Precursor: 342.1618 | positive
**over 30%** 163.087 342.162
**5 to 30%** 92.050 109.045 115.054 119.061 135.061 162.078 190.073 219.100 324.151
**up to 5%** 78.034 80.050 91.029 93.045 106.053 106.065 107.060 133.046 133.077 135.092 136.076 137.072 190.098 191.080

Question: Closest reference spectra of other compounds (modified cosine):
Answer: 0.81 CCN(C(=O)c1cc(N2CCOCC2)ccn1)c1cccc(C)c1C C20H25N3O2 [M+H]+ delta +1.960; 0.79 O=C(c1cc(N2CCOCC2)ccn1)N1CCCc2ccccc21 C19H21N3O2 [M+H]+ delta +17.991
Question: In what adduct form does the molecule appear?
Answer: [M+H]+
Question: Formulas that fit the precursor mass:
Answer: C21H24ClNO (-0.3 ppm), C19H20FN3O2 (+1.7 ppm), C12H25F2N5S2 (+7.6 ppm), C16H24FN3O2S (-8.2 ppm), C14H18F3N7 (-9.0 ppm); 44 CHNOPSFCl formulas within 10 ppm
Question: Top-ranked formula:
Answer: C19H20FN3O2
Question: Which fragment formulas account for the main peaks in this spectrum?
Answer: 324.151 C19H19FN3O+, 190.073 C10H10N2O2+, 163.087 C9H11N2O+, 162.078 C9H10N2O+, 135.061 C9H8F+
Question: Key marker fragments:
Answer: 109.045 = fluorobenzyl
Question: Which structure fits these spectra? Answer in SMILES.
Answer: O=C(NC1CC1c1ccc(F)cc1)c1cc(N2CCOCC2)ccn1
Question: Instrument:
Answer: Bruker timsTOF Pro 2
Question: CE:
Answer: 20/40/60 eV combined
Question: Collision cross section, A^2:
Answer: 186.9
